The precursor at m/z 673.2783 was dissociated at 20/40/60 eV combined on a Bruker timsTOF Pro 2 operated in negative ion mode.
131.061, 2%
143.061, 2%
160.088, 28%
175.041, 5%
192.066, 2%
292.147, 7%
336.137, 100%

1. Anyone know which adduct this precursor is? [2M-H]-
2. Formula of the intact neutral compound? C19H19N3O3
3. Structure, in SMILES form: O=C(CCc1ccc(C(=O)O)cc1)NCCc1nc2ccccc2[nH]1
